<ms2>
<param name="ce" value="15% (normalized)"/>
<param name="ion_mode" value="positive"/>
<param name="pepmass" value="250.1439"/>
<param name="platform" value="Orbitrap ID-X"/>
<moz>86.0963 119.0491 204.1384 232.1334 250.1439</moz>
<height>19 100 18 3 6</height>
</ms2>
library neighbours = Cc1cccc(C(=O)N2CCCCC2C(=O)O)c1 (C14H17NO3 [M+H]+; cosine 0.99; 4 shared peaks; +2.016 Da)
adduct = [M+H]+
formula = C14H19NO3
smiles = C(CC(C)C)(NC(=O)c1cccc(C)c1)C(=O)O
